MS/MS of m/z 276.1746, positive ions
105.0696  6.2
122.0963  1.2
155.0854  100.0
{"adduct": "[M+H]+", "formula": "C20H21N", "fragments": "155.0854 C12H11+, 105.0696 C8H9+", "smiles": "CC(NC(C)c1cccc2ccccc12)c1ccccc1", "instrument": "Orbitrap ID-X", "collision_energy": "NCE 20%"}
